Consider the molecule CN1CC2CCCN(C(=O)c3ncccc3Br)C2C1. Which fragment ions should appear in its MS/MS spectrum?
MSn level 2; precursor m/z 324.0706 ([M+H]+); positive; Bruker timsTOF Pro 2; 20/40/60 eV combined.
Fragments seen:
**+++ > 30 %** 155.945,324.071
**++ 5–30 %** 167.119,183.940
**+ ≤ 5 %** 82.066,94.066,96.082,110.097,124.077,124.113,138.116,139.124,157.961,173.956,293.029
Ion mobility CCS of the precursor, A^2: 161.0
